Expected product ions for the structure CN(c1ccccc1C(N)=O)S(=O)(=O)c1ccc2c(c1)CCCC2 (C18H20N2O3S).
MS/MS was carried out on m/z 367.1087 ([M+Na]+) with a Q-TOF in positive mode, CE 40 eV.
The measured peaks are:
143.0348 148
171.0535 140
172.0615 999
204.0238 38
367.1086 108
CCS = 186.7
